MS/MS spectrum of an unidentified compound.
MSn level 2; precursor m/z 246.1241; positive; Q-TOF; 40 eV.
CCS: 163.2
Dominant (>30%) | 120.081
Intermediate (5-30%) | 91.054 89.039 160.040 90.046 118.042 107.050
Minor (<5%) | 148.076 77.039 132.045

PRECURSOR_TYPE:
[M+H]+
Elemental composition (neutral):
C13H15N3O2
Notes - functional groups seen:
amide; urea; benzene ring; alkyne
Canonical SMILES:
C#CCNC(=O)NCc1ccc(C(=O)NC)cc1
